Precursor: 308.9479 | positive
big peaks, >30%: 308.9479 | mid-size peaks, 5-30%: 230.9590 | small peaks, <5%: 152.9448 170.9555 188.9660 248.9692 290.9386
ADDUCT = [M+H]+
NEUTRAL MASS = 307.9408
FORMULA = C9H4BrF3N2O2
SMILES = O=C(O)c1cn2cc(Br)cc(C(F)(F)F)c2n1
INSTRUMENT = Orbitrap ID-X
COLLISION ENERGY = NCE 20
